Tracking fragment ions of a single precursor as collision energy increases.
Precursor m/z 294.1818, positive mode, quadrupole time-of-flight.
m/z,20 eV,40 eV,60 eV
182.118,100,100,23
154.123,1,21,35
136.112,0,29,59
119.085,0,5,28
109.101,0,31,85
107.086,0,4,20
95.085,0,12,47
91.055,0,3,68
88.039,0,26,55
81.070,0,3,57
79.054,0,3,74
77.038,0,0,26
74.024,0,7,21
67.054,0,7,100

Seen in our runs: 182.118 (C10H16NO2+) tops the low-energy scan, 67.054 (C5H7+) tops the high-energy scan.
Question: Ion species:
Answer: [M+H]+
Question: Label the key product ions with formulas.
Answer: 182.118 C10H16NO2+; 154.123 C9H16NO+; 136.112 C9H14N+; 119.085 C9H11+; 109.101 C8H13+; 107.086 C8H11+; 95.085 C7H11+; 91.055 C7H7+
Question: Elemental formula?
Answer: C15H23N3O3
Question: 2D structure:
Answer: CCCc1noc(CN2C(C(=O)O)CC3CCCCC32)n1
Question: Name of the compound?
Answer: 1-[(3-propyl-1,2,4-oxadiazol-5-yl)methyl]-octahydro-1H-indole-2-carboxylic acid
